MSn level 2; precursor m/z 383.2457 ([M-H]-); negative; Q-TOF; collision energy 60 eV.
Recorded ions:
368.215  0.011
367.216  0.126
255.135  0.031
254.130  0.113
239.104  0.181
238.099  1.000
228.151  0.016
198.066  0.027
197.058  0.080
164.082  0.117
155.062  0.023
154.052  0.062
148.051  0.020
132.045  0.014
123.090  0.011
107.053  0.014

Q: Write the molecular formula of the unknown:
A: C22H32N4O2
Q: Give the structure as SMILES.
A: CCOC1CCN(C(=O)Nc2cc(C(C)(C)C)nn2-c2ccccc2C)CC1
